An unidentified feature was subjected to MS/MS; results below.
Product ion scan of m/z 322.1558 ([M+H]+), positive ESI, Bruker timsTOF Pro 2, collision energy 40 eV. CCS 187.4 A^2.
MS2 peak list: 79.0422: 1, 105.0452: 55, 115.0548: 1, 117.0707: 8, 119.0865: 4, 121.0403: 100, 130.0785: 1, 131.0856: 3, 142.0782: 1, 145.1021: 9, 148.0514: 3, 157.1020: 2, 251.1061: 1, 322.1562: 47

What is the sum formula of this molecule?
C19H19N3O2
Canonical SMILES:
Cc1ccc(C2(c3nc(-c4ccncc4)no3)CCOCC2)cc1
